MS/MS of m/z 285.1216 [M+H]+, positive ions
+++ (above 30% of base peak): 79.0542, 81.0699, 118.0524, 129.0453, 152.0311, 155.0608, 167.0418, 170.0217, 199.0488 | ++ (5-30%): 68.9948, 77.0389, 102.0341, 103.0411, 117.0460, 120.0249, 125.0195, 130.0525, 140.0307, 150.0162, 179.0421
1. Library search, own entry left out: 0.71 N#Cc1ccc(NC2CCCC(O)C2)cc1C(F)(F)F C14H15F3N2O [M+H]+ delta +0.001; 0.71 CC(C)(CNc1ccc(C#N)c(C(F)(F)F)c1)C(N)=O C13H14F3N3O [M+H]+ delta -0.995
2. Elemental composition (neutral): C14H15F3N2O
3. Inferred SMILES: FC(F)(F)c1cc(NC2CCCCC2O)ccc1C#N
4. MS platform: Bruker timsTOF Pro 2
5. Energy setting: 60 eV
6. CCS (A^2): 166.9
